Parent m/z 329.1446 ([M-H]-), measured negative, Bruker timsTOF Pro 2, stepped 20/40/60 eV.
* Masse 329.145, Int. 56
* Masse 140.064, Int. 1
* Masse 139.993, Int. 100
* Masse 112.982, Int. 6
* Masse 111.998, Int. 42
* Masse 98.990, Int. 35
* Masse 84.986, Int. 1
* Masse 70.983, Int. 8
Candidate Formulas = C13H25ClF2N2O3 (-0.9 ppm), C17H22N4OS (+1.3 ppm), C14H23FN4O2S (-2.1 ppm), C9H21ClF2N8O (+7.2 ppm), C11H27ClN4O3S (+8.0 ppm); 46 CHNOPSFCl formulas within 10 ppm
Formula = C17H22N4OS
Smiles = Cc1ccc(CC2CCCN(C(=O)CSc3nnc[nH]3)C2)cc1
